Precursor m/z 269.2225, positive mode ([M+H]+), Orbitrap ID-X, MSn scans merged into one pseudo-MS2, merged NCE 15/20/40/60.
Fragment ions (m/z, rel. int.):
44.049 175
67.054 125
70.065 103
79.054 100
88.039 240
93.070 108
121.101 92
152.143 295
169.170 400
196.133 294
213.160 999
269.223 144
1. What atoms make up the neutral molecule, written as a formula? C15H28N2O2
2. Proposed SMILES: CC(C)(C)OC(=O)N1CCCC2(CCCC(N)C2)C1
